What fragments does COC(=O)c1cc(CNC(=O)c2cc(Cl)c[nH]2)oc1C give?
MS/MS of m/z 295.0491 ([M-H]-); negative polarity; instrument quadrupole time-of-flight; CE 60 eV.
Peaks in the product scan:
94.030 100 C5H4NO-
136.041 31 C7H6NO2-
99.995 7 C4H3ClN-
92.015 4 C5H2NO-
66.035 3 C4H4N-
93.021 3
108.045 2 C6H6NO-
Ion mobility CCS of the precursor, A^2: 174.8
